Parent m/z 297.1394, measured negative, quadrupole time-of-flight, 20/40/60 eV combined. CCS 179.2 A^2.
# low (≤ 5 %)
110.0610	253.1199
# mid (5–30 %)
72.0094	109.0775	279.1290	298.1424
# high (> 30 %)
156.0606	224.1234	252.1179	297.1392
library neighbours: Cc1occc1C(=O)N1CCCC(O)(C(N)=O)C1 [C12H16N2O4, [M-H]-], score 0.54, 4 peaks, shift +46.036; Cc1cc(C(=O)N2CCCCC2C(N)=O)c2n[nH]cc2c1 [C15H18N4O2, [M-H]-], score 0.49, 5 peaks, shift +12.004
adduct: [M-H]-
formula: C13H22N4O2S
fragments: 279.1290 C13H19N4OS-; 252.1179 C12H18N3OS-; 224.1234 C11H18N3S-; 156.0606 C6H10N3S-; 109.0775 C6H9N2-
groups: amide, alcohol, piperidine
smiles: CC(C)(C)c1nsc(N2CCC(C(O)C(N)=O)CC2)n1
